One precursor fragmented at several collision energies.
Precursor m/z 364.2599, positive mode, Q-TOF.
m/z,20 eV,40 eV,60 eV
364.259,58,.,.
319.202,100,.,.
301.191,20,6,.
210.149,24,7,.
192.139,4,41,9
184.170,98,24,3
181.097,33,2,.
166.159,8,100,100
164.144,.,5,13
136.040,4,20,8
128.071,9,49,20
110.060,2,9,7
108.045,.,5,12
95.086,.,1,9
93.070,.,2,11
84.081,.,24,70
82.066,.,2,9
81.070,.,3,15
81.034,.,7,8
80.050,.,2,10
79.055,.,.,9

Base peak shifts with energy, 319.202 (C18H27N2O3+) first, then 166.159 (C11H20N+) at the top of the ramp.
adduct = [M+H]+
fragments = 319.202 C18H27N2O3+; 301.191 C18H25N2O2+; 210.149 C12H20NO2+; 192.139 C12H18NO+; 184.170 C11H22NO+; 181.097 C9H13N2O2+; 166.159 C11H20N+; 164.144 C11H18N+
formula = C20H33N3O3
smiles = CN(C)C(CNC(=O)N1CCCCC1C1CCCCC1O)c1ccco1
